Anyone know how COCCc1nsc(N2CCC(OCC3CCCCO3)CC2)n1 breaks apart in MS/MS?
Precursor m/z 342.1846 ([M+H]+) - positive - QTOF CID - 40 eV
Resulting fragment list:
- strong [> 30 %]: 140.028 [C5H6N3S+],194.075 [C9H12N3S+],226.101 [C10H16N3OS+]
- medium [5–30 %]: 82.066 [C5H8N+],109.077,113.017 [C4H5N2S+],114.038,141.049,142.046 [C5H8N3S+],166.044 [C7H8N3S+],172.054 [C6H10N3OS+]
- weak [≤ 5 %]: 86.007,87.002 [C2H3N2S+],108.069,196.090 [C9H14N3S+],342.186 [C16H28N3O3S+]
CCS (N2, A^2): 184.8
